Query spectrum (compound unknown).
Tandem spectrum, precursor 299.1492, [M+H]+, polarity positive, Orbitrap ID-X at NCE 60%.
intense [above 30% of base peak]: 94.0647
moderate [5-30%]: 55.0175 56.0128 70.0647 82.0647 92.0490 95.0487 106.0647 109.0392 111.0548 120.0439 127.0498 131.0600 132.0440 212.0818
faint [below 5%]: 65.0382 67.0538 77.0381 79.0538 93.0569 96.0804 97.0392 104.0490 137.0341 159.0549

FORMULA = C16H18N4O2
SMILES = O=C(Cc1noc(C2CC23CCNC3)n1)Nc1ccccc1
